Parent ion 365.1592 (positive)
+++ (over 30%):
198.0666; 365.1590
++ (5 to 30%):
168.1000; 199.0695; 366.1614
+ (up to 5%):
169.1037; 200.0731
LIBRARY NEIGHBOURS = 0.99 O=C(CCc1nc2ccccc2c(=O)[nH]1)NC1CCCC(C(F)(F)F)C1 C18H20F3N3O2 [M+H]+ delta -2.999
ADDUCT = [M+H]+
FORMULA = C18H19F3N4O
PRECURSOR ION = C18H20F3N4O+
FRAGMENTS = 198.0666 C11H8N3O+; 168.1000 C7H13F3N+
SMILES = CC1(C)C(C(F)(F)F)CCN1C(=O)Nc1cnc(-c2ccccc2)nc1
INSTRUMENT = Bruker timsTOF Pro 2
COLLISION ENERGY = 20 eV
CCS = 188.7
